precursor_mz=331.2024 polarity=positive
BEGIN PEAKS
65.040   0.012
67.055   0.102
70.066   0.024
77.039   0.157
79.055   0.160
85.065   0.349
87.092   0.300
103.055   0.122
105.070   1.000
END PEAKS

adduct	[M+H]+
candidate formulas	C19H26N2O3 (+2.4 ppm), C9H24F2N8O3 (+3.6 ppm), C14H27ClN6O (+5.0 ppm), C19H29ClF2 (+7.7 ppm), C16H27F5O (-9.3 ppm); 26 CHNOPSFCl formulas within 10 ppm
formula	C19H26N2O3
fragments	105.070 C8H9+; 87.092 C4H11N2+; 85.065 C5H9O+
diagnostic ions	77.039 = phenyl
rdbe	8
name	2-(4-methylphenyl)-1-[4-(oxane-2-carbonyl)piperazin-1-yl]ethan-1-one
smiles	Cc1ccc(CC(=O)N2CCN(C(=O)C3CCCCO3)CC2)cc1
instrument	Bruker timsTOF Pro 2
collision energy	60 eV
ccs	181.6
